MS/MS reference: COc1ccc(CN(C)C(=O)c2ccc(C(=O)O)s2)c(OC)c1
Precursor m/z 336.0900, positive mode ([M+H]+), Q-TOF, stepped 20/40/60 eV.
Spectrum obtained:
154.9799:0.36 (C6H3O3S+); 153.0816:0.02; 151.0761:1.00 (C9H11O2+); 149.0709:0.03; 121.0662:0.34 (C8H9O+); 112.0235:0.03; 110.9907:0.09 (C5H3OS+); 106.0426:0.02 (C7H6O+); 91.0551:0.20 (C7H7+); 77.0403:0.03
77.0383:0.04 (C6H5+)
